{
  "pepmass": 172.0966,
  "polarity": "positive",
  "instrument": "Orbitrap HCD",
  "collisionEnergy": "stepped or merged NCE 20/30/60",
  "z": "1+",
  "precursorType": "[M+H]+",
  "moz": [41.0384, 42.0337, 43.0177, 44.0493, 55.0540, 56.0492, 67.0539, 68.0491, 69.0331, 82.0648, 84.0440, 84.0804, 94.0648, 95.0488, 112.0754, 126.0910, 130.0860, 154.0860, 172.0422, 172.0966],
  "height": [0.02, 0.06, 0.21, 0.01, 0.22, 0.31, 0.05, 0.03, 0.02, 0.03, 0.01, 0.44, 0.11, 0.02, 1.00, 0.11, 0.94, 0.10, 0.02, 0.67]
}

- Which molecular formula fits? C8H13NO3
- Resolved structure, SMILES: CC(=O)N1CCC(C(=O)O)CC1
